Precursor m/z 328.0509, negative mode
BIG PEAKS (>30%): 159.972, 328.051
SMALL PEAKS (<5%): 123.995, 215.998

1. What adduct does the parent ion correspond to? [M-H]-
2. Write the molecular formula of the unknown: C15H17Cl2NO3
3. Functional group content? lactone; amide; benzene ring; aryl chloride
4. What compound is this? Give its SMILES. CC1CC(CC(C)C(=O)Nc2cc(Cl)ccc2Cl)C(=O)O1
5. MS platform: Orbitrap ID-X
6. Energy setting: stepped or merged NCE 20/30/60
